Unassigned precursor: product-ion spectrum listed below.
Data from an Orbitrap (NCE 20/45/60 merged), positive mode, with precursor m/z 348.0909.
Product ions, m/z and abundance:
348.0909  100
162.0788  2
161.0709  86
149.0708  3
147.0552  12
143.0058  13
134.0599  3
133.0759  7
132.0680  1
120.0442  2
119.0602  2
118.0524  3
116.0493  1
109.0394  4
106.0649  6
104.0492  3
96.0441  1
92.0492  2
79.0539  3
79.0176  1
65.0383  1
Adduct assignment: [M+H]+. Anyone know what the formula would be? C17H15ClFN3O2. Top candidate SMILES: Cn1nccc1-c1ccc(CNC(=O)Cc2c(F)cccc2Cl)o1.
